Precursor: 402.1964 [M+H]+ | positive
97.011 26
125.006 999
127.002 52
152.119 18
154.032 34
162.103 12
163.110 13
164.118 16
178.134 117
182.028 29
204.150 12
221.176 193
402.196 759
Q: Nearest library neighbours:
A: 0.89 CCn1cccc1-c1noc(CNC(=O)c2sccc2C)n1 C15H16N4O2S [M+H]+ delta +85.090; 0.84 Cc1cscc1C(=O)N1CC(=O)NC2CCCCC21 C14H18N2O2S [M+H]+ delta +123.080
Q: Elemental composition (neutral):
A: C20H27N5O2S
Q: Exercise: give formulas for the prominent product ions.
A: 221.176 C12H21N4+; 178.134 C10H16N3+; 154.032 C7H8NOS+; 125.006 C6H5OS+
Q: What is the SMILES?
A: Cc1cc(N2CCN(C(=O)CNC(=O)c3ccc(C)s3)CC2)nc(C(C)C)n1
Q: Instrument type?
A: Bruker timsTOF Pro 2
Q: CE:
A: 20/40/60 eV combined
Q: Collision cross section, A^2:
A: 189.5
